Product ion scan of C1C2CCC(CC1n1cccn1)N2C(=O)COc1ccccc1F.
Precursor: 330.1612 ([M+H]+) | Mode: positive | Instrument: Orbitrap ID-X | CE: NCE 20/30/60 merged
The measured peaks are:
High [> 30 %]: 110.0962 / 125.0395 / 234.1291 / 262.1239 / 330.1609. Mid [5–30 %]: 68.0492 / 97.0445 / 122.0962.
